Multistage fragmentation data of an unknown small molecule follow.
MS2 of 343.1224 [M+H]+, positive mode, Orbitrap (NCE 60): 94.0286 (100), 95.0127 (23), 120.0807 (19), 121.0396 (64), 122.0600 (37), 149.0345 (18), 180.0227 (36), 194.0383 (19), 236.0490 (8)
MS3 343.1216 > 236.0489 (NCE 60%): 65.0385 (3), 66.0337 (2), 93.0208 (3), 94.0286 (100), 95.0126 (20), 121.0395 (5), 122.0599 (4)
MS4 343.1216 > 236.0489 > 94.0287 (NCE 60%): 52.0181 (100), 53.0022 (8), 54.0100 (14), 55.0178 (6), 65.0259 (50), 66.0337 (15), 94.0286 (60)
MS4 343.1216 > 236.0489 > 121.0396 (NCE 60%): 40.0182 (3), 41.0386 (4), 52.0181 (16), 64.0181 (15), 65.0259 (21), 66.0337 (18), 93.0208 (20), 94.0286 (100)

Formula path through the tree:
C17H19N4O2S+ -(C7H9N)-> C10H10N3O2S+
- Identify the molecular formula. C17H18N4O2S
- SMILES: CCn1c(SCC(=O)Nc2ccccc2C)nnc1-c1ccco1
